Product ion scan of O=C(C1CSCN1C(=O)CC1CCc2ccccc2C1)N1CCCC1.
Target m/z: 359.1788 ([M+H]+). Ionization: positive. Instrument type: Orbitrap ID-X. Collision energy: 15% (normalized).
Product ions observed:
{"masses": [288.1054,187.0900,129.0699,173.0961,260.1104,166.0686,359.1780,72.0807,88.0215], "heights": [100,35,29,27,17,6,6,5,5], "ion": ["C16H18NO2S+","C8H15N2OS+","C10H9+","C12H13O+","C15H18NOS+","C9H12NS+","C20H27N2O2S+","C4H10N+","C3H6NS+"]}
